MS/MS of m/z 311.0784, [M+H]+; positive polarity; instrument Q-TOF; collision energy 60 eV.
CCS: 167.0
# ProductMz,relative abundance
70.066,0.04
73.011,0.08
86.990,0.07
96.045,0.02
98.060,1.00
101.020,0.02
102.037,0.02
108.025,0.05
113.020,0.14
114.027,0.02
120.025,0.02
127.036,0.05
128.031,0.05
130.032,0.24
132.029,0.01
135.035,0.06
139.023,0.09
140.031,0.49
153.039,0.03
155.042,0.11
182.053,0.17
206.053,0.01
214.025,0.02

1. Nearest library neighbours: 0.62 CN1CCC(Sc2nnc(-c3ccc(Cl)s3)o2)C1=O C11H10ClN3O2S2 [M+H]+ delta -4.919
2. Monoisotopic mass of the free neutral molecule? 310.0700
3. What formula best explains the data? C13H12F2N4OS
4. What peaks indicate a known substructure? 70.066 = pyrrolinium (proline/pyrrolidine immonium)
5. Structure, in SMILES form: CN1CCC(Sc2n[nH]c(-c3cc(F)cc(F)c3)n2)C1=O
6. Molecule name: 3-{[5-(3,5-difluorophenyl)-1H-1,2,4-triazol-3-yl]sulfanyl}-1-methylpyrrolidin-2-one
